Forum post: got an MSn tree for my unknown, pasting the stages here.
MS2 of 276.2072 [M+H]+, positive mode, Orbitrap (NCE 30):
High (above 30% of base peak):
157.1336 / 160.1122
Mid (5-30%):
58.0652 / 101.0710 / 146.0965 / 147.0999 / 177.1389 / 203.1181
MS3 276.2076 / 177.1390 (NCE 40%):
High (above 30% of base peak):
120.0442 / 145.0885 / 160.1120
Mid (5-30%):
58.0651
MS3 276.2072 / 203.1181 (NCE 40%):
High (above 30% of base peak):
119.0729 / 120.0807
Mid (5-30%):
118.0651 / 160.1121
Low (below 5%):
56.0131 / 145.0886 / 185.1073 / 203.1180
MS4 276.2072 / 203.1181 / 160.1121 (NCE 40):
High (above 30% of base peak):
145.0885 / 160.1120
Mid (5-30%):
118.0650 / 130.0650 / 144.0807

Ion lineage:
C16H26N3O+, minus C5H9NO gives C11H17N2+
C16H26N3O+, minus C4H11N gives C12H15N2O+, minus CHNO gives C11H14N+
1. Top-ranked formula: C16H25N3O
2. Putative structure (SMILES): CCC(C)NC(=O)NCC(C)N1CCc2ccccc21
